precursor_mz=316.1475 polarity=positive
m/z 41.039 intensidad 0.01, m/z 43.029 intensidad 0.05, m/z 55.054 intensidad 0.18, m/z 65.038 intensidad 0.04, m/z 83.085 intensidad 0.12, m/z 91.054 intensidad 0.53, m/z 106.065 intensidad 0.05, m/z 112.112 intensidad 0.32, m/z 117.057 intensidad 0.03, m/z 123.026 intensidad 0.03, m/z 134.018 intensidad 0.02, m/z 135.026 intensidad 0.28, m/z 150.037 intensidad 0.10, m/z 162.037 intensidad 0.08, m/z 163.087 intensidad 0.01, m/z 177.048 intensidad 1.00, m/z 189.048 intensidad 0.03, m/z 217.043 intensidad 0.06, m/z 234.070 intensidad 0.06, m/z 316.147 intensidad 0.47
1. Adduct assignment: [M+H]+
2. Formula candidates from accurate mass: C17H21N3OS (-1.0 ppm), C11H24Cl2FN5 (+3.0 ppm), C12H21F4N3S (+3.1 ppm), C13H24ClF2NO3 (-3.3 ppm); 15 CHNOPSFCl formulas within 5 ppm
3. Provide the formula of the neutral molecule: C17H21N3OS
4. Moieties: amide; secondary amine; benzene ring; thiazole
5. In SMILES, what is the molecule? O=C(CNC1CCCCC1)Nc1nc(-c2ccccc2)cs1
6. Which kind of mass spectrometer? Orbitrap ID-X, MSn scans merged into one pseudo-MS2
7. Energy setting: NCE 20/30/40/60 merged
